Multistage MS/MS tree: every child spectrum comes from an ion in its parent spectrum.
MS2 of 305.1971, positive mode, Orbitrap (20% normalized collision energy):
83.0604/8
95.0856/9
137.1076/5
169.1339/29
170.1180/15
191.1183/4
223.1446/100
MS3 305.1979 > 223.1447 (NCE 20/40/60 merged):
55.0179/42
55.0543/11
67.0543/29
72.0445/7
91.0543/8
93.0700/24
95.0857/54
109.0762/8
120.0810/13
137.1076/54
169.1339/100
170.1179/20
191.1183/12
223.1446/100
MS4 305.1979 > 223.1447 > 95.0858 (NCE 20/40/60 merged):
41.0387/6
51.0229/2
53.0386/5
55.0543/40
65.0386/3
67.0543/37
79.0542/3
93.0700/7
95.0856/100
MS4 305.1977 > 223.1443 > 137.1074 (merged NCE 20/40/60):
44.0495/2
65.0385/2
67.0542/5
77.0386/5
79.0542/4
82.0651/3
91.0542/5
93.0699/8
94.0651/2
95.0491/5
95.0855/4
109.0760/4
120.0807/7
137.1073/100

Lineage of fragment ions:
C16H25N4O2+ -(C4H6N2)-> C12H19N2O2+ -(C5H8N2O2)-> C7H11+
C16H25N4O2+ -(C4H6N2)-> C12H19N2O2+ -(C4H6O2)-> C8H13N2+
Give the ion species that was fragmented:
[M+H]+
What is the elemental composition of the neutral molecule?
C16H24N4O2
Which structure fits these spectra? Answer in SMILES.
n1(CCc2nc(C3(COC)CCCCC3)no2)cc(C)cn1
